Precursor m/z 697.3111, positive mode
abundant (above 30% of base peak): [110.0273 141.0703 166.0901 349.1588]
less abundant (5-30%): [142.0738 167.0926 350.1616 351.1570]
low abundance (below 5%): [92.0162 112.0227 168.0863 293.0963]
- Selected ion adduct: [2M+H]+
- Neutral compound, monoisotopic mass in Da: 348.1508
- What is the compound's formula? C18H24N2O3S
- What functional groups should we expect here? sulfone, urea, benzene ring
- SMILES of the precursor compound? CC(C)(C)S(=O)(=O)CCNC(=O)NCc1ccc2ccccc2c1
- Molecule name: 3-[2-(2-methylpropane-2-sulfonyl)ethyl]-1-[(naphthalen-2-yl)methyl]urea
- Instrument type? Bruker timsTOF Pro 2
- Energy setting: 20/40/60 eV combined
- Collision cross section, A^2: 250.7
